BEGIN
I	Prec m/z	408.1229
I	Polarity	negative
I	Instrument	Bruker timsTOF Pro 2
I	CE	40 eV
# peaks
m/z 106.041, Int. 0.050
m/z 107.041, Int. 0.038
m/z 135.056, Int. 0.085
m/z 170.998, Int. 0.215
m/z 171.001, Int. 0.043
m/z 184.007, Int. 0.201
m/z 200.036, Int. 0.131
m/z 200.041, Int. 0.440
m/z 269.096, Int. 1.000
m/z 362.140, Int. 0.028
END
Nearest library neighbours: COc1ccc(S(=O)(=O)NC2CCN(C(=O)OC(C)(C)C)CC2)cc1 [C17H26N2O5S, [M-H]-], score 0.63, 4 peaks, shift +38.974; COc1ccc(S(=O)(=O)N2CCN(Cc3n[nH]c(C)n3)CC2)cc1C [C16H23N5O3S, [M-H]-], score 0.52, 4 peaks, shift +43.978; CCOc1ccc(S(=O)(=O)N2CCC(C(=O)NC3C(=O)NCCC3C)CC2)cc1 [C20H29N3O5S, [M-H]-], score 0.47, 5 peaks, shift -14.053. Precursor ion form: [M+HCOO]-. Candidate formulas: C17H21N3O4S (-1.6 ppm), C19H22ClNO4 (+2.6 ppm), C14H22FN3O5S (-4.7 ppm), C15H20F3N3O2S (+5.1 ppm), C13H23ClN5O3P (+5.5 ppm); 95 CHNOPSFCl formulas within 10 ppm. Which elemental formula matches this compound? C17H21N3O4S. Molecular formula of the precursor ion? C18H22N3O6S-. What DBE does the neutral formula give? 9. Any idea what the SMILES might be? CCOc1ccc(S(=O)(=O)N2CCN(C(=O)c3ccc[nH]3)CC2)cc1.
